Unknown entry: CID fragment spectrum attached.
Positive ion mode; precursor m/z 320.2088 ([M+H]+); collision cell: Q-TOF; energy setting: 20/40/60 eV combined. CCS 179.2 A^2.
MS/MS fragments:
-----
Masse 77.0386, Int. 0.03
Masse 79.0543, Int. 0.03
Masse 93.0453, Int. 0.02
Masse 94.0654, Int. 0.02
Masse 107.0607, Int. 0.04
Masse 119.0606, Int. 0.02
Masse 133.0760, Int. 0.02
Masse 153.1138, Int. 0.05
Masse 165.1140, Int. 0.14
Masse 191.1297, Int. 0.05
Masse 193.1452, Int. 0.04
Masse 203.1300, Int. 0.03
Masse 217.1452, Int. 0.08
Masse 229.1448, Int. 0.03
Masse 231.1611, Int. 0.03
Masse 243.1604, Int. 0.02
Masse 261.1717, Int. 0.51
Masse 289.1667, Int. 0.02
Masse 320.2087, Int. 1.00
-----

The [M+H]+ assignment implies a neutral mass of 320.2088 - 1.0073 = 319.2015 Da.
Considering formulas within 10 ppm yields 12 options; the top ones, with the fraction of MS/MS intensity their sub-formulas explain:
C16H25N5O2 +2.2 ppm, 100%
C16H33NOS2 +3.7 ppm, 45%
C11H26ClN9 +4.9 ppm, 51%
Note: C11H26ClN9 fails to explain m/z 229.1448, but C16H25N5O2 accounts for it as C13H17N4+.
Result: C16H25N5O2 explains the most MS/MS signal at +2.2 ppm, RDBE 7.
Fragment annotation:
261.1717 C14H21N4O+, loss of C2H5NO
229.1448 C13H17N4+, loss of C3H9NO2
217.1452 C12H17N4+, loss of C4H9NO2
203.1300 C11H15N4+, loss of C5H11NO2
193.1452 C10H17N4+, loss of C6H9NO2
191.1297 C10H15N4+, loss of C6H11NO2
165.1140 C8H13N4+, loss of C8H13NO2
153.1138 C7H13N4+, loss of C9H13NO2
107.0607 C6H7N2+, loss of C10H19N3O2
Final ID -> CCc1nnc(N2CC3COCCC3(C(=O)NC)C2)nc1CC | C16H25N5O2
